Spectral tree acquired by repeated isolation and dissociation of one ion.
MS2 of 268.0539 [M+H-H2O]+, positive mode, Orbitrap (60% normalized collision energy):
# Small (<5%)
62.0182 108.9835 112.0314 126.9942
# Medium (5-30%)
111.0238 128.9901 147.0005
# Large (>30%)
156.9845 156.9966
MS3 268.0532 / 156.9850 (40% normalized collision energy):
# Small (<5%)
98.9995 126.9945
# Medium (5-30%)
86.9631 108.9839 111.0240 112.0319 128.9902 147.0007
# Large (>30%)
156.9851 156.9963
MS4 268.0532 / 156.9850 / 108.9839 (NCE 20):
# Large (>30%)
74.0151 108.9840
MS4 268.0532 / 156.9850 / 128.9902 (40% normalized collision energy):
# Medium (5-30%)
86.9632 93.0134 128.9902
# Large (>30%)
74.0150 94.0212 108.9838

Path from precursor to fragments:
C13H12ClFNO2+, minus C6H9NO gives C7H3ClFO+, minus CHFO gives C6H2Cl+
C13H12ClFNO2+, minus C6H9NO gives C7H3ClFO+, minus CO gives C6H3ClF+
- Give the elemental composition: C13H13ClFNO3
- Can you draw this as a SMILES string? Clc1ccc(F)c(C(=O)N2CCCC(C(=O)O)C2)c1
